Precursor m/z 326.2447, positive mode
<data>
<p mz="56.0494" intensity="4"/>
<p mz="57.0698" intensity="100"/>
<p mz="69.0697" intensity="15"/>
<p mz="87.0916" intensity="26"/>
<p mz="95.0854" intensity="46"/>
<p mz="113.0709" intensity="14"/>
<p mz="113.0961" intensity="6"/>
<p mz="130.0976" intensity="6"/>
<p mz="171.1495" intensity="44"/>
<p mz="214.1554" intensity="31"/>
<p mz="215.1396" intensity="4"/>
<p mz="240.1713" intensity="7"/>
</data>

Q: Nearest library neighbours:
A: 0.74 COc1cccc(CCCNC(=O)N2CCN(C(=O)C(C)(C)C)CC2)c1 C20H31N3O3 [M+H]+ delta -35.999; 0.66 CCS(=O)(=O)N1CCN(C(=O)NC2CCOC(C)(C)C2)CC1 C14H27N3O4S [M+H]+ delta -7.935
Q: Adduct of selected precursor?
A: [M+H]+
Q: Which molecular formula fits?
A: C17H31N3O3
Q: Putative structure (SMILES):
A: CC1(C)CC(NC(=O)N2CCN(C(=O)C(C)(C)C)CC2)CCO1
Q: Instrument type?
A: Orbitrap ID-X
Q: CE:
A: 30% (normalized)
